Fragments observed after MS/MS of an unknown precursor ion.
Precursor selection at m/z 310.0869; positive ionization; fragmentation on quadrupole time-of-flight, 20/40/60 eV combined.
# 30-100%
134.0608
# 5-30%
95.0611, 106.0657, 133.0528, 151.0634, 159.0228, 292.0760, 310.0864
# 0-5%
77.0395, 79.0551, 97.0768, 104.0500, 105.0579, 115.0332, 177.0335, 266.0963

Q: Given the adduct [M+H]+, what is the neutral mass? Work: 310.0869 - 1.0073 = 309.0796 Da.
Mass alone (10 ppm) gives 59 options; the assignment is C13H15N3O4S, error +4.2 ppm, RDBE 8.
Diagnostic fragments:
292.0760 C13H14N3O3S+, loss of water (H2O)
266.0963 C12H16N3O2S+, loss of carbon dioxide (CO2)
151.0634 C8H9NO2+, loss of C5H7N2O2S
134.0608 C8H8NO+, loss of C5H8N2O3S
133.0528 C8H7NO+, loss of C5H9N2O3S
106.0657 C7H8N+, loss of C6H8N2O4S
95.0611 C5H7N2+, loss of C8H9NO4S
79.0551 C6H7+, loss of C7H9N3O4S
77.0395 C6H5+, loss of C7H11N3O4S; phenyl
For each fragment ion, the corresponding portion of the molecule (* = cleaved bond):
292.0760 *C(=O)c1ccc(NS(=O)(=O)c2cn(C)c(C)n2)cc1C
266.0963 *c1ccc(NS(=O)(=O)c2cn(C)c(C)n2)cc1C
151.0634 *Nc1ccc(C(=O)O)c(C)c1
134.0608 *Nc1ccc(C(*)=O)c(C)c1
Our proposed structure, Cc1cc(NS(=O)(=O)c2cn(C)c(C)n2)ccc1C(=O)O, matches the formula C13H15N3O4S.
